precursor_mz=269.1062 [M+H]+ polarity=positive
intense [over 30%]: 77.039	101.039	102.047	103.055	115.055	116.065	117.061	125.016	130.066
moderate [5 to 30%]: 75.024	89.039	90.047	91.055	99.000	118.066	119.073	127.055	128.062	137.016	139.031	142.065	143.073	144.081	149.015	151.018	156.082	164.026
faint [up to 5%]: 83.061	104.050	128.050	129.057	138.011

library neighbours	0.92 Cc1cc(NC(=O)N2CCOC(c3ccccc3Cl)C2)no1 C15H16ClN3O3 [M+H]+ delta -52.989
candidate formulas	C9H10F2N8 (-2.7 ppm), C11H13F5N2 (-3.6 ppm), C13H17ClN2O2 (+4.0 ppm), C8H17FN4O3S (-6.0 ppm); 24 CHNOPSFCl formulas within 10 ppm
formula	C13H17ClN2O2
precursor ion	C13H18ClN2O2+
groups	amide; methoxy; secondary amine; benzene ring; piperazine; aryl chloride
smiles	COCC(=O)N1CCNC(c2ccccc2Cl)C1
instrument	Bruker timsTOF Pro 2
collision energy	60 eV
